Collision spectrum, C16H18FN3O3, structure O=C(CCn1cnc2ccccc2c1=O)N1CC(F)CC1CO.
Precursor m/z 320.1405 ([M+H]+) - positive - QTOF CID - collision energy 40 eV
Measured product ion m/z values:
```
'82.0295' '5'
'82.0659' '5' [C5H8N+]
'83.0504' '3' [C5H7O+]
'102.0716' '26' [C5H9FN+]
'103.0559' '2' [C5H8FO+]
'118.0667' '6' [C5H9FNO+]
'120.0825' '19' [C5H11FNO+]
'146.0620' '7' [C6H9FNO2+]
'147.0560' '100'
'156.0824' '24' [C8H11FNO+]
'174.0930' '42' [C8H13FNO2+]
'201.0665' '8'
```
